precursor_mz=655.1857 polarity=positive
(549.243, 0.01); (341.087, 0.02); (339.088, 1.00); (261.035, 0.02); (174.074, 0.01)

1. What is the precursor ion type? [2M+Na]+
2. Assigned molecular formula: C17H17ClN2O2
3. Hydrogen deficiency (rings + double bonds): 10
4. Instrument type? Bruker timsTOF Pro 2
5. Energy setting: 60 eV
6. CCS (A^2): 262.7
